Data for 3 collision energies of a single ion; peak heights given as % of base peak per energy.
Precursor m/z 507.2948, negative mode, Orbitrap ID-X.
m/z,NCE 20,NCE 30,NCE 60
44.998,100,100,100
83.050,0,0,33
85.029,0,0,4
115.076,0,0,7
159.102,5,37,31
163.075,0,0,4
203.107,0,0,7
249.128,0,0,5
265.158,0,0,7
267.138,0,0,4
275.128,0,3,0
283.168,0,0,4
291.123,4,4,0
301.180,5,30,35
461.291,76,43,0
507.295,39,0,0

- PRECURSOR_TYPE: [M+HCOO]-
- Fragmentation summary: 301.180 C19H25O3-, 159.102 C8H15O3-, 83.050 C5H7O-
- Anyone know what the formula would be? C27H42O6
- 2D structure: C12CC(O)C(O)CC1(C)C1=C(CC2=O)C2=CCC(C(C)(O)C(O)CCC(C)(C)O)C2(C)CC1
- Which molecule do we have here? Podecdysone B
